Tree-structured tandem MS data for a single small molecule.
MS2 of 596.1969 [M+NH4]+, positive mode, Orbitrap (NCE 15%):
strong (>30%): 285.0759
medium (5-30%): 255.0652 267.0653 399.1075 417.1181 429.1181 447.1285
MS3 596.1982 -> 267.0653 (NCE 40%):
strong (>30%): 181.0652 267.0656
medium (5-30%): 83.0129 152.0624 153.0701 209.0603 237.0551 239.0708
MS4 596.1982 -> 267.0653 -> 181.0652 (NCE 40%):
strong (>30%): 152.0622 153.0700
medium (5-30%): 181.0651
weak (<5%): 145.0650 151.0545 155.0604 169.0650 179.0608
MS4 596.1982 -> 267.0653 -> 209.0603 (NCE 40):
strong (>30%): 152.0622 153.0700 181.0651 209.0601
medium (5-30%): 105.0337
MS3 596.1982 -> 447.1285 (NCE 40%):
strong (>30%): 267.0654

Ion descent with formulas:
C27H34NO14+ -(C11H23NO10)-> C16H11O4+ -(C2H2O2)-> C14H9O2+
C27H34NO14+ -(C5H11NO4)-> C22H23O10+
Composition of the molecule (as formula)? C27H30O14
Molecular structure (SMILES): COc1c(CO)c(OC2OC(COC3OCC(O)C(O)C3O)C(O)C(O)C2O)cc2c1C(=O)c1ccccc1C2=O
Assigned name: damnacanthol-3-O-beta-primeveroside
